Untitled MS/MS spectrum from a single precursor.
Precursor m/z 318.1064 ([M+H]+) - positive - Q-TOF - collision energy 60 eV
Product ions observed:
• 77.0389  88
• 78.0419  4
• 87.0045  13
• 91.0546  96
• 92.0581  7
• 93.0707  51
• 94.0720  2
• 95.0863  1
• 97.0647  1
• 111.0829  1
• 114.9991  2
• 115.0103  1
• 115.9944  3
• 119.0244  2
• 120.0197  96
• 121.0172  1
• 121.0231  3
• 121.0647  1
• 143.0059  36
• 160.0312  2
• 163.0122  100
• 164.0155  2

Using [M+H]+, the arithmetic 318.1064 - 1.0073 gives 317.0991 Da for M.
Elemental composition C13H14F3N3O3 (+1.3 ppm, RDBE 7), picked from 52 formulas within 10 ppm.
What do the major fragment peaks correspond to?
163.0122 C5H2F3N2O+, loss of C8H13NO2
120.0197 C5H2N3O+, loss of C8H13F3O2
91.0546 C7H7+, loss of C6H8F3N3O3
77.0389 C6H5+, loss of C7H10F3N3O3
Proposed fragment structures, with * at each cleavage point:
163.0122 *C(=O)c1[nH]ncc1C(F)(F)F
91.0546 *C1CC2CC(*)C2C1
Taken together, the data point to O=C(NC1CC2CC(C(=O)O)CC21)c1[nH]ncc1C(F)(F)F (C13H14F3N3O3).
